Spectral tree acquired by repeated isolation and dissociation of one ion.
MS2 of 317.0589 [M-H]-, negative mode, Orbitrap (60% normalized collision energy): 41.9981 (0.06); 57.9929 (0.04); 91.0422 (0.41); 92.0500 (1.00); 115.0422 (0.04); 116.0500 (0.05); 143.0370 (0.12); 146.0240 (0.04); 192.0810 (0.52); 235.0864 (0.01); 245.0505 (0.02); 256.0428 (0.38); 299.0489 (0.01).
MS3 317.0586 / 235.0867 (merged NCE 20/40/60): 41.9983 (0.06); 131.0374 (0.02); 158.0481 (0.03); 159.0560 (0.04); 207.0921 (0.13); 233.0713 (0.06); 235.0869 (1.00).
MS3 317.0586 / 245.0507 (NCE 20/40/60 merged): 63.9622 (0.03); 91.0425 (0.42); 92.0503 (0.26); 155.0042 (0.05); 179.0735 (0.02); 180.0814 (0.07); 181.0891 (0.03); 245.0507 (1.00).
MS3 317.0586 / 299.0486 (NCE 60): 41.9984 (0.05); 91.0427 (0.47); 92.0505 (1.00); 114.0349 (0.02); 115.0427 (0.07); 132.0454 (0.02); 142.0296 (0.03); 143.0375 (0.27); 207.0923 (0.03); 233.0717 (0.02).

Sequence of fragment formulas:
C15H13N2O4S-, minus H2O gives C15H11N2O3S-
1. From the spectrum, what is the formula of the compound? C15H14N2O4S
2. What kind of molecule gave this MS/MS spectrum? Phenylpropanoids and polyketides > Cinnamic acids and derivatives
3. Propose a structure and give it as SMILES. O=C(C=Cc1cccc(S(=O)(=O)Nc2ccccc2)c1)NO
4. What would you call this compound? Belinostat
